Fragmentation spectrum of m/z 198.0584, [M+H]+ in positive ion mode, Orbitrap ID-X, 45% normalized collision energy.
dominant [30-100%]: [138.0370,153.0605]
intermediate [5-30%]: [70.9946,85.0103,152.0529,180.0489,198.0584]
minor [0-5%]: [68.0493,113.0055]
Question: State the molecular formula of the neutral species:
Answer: C9H11NO2S
Question: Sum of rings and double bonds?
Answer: 5
Question: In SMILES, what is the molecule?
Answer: Cc1nc(C2CC2)sc1CC(=O)O
Question: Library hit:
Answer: 2-(2-cyclopropyl-4-methyl-1,3-thiazol-5-yl)acetic acid
